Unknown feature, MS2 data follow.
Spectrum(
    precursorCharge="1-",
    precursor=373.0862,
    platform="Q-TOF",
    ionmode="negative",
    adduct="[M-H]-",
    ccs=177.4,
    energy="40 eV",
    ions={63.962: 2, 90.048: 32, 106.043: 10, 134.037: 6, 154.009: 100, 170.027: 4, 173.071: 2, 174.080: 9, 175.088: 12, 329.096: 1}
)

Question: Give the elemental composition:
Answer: C18H18N2O5S
Question: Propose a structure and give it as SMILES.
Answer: Cc1ccc(S(=O)(=O)N2CCCc3cc(C(N)=O)ccc32)cc1C(=O)O
